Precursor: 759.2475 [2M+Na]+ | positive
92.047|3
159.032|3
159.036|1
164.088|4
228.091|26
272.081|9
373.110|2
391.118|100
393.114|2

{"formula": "C19H17FN4O3", "smiles": "CC(C)c1nc(C(=O)Nc2ccccc2C(=O)O)nn1-c1cccc(F)c1", "name": "2-[1-(3-fluorophenyl)-5-(propan-2-yl)-1H-1,2,4-triazole-3-amido]benzoic acid", "instrument": "Bruker timsTOF Pro 2", "collision_energy": "60 eV", "ccs": "280.1"}
